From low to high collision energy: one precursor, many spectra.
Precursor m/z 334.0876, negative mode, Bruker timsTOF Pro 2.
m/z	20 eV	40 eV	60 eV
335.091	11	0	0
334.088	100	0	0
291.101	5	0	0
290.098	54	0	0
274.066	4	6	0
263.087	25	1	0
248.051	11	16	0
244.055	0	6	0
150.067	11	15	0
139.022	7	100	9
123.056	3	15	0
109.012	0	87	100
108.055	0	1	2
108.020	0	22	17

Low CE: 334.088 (C15H16N3O4S-) most intense. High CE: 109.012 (C6H5S-) most intense.
1. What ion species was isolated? [M-H]-
2. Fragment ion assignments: 290.098 C14H16N3O2S-; 248.051 C11H10N3O2S-; 150.067 C7H8N3O-; 139.022 C7H7OS-; 123.056 C6H7N2O-; 109.012 C6H5S-; 108.020 C4H2N3O-
3. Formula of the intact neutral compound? C15H17N3O4S
4. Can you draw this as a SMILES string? CC(C)(C(=O)O)n1cc(NC(=O)c2cc3c(s2)CCOC3)cn1
